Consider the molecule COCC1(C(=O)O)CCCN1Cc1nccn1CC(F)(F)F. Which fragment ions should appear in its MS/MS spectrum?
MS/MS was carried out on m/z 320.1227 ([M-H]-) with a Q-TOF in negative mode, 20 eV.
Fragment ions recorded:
204.094 (17),
224.100 (9) <C11H12F2N3->,
232.109 (5) <C12H14N3O2->,
234.124 (4) <C12H16N3O2->,
260.104 (12) <C13H14N3O3->,
280.111 (100) <C13H15FN3O3->,
300.117 (47) <C13H16F2N3O3->,
320.123 (30) <C13H17F3N3O3->
CCS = 165.7
